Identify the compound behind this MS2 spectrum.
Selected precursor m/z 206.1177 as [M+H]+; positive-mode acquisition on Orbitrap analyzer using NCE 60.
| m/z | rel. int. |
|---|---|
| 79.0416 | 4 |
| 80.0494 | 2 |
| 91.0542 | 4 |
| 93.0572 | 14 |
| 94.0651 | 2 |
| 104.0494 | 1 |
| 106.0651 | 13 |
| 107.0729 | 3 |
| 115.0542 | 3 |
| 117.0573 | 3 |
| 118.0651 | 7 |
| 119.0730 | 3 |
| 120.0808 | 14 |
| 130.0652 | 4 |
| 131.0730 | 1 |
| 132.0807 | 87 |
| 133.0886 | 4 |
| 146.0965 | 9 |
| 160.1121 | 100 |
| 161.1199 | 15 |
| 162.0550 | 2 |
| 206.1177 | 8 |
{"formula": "C12H15NO2", "name": "1-(pyridin-3-yl)cyclohexane-1-carboxylic acid", "smiles": "O=C(O)C1(c2cccnc2)CCCCC1"}
